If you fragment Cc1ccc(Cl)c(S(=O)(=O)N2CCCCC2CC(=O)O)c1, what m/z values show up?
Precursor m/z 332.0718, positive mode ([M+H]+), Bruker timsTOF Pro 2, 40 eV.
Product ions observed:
m/z, Int., label
82.0656, 2, C5H8N+
84.0807, 6, C5H10N+
89.0389, 3, C7H5+
125.0161, 100, C7H6Cl+
153.0222, 27, 
188.9780, 49, C7H6ClO2S+
272.0510, 38, C12H15ClNO2S+
